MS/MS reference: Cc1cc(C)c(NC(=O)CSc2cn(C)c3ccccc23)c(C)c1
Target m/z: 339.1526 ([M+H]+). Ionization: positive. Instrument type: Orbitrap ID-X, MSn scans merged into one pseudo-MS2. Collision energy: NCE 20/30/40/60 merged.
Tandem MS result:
m/z (Th)	rel. int.	label
162.0370	100	C9H8NS+
136.1119	24	C9H14N+
77.0384	20	C6H5+
121.0104	19
118.0649	18	C8H8N+
339.1524	14	C20H23N2OS+
166.0684	13	C9H12NS+
95.0490	13
134.0963	12	C9H12N+
208.0790	11	C11H14NOS+
91.0541	9
119.0853	7	C9H11+
128.0493	7	C9H6N+
120.0027	7
121.0885	6	C8H11N+
117.0571	6	C8H7N+
